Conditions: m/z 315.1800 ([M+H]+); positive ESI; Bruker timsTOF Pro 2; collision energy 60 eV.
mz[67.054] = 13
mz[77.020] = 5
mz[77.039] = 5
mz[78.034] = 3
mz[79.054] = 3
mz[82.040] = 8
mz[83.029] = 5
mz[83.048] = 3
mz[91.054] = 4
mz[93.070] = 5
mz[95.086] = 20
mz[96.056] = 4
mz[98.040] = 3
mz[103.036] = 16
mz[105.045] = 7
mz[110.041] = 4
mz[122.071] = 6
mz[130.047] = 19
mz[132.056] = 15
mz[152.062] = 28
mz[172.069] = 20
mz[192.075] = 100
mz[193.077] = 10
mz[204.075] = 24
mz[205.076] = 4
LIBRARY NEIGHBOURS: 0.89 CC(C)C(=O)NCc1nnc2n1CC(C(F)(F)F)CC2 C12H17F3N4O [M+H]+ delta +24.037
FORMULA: C15H21F3N4
FRAGMENTS: 204.075 C8H9F3N3+, 192.075 C7H9F3N3+, 172.069 C7H8F2N3+, 152.062 C7H7FN3+, 132.056 C7H6N3+, 103.036 C5H5F2+, 95.086 C7H11+, 67.054 C5H7+
SMILES: FC(F)(F)C1CCc2nnc(CNC3CCCC34CC4)n2C1
